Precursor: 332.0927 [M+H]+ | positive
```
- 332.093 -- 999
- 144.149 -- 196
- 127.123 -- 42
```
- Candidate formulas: C14H19Cl2N3O2 (0.0 ppm), C13H10F5N5 (-0.6 ppm), C8H16F2N5O5P (-0.9 ppm); 37 CHNOPSFCl formulas within 5 ppm
- Top-ranked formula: C14H19Cl2N3O2
- Which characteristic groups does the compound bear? amide; phenol; tertiary amine; benzene ring; piperazine; aryl chloride
- Top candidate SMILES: CN1CCN(C)C(CNC(=O)c2c(O)cc(Cl)cc2Cl)C1
- Which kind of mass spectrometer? Orbitrap ID-X
- Energy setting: NCE 15
